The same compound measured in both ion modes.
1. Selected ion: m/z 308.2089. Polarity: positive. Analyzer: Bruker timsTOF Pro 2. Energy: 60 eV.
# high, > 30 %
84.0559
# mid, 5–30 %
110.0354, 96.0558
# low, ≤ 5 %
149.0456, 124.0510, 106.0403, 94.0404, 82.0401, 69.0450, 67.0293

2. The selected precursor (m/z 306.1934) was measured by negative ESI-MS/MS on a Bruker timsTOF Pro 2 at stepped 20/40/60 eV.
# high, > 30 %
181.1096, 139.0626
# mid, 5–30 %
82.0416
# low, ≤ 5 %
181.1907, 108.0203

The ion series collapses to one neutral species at 307.2016 from 308.2089 as [M+H]+, 307.2007 from 306.1934 as [M-H]-.
{"formula": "C15H25N5O2", "fragments": "from the [M+H]+ precursor, 149.0456 C6H5N4O+, 110.0354 C4H4N3O+, 106.0403 C5H4N3+, 96.0558 C4H6N3+, 84.0559 C3H6N3+", "name": "2-[(cyclohexylcarbamoyl)amino]-N-[1-(propan-2-yl)-1H-pyrazol-5-yl]acetamide", "smiles": "CC(C)n1nccc1NC(=O)CNC(=O)NC1CCCCC1"}
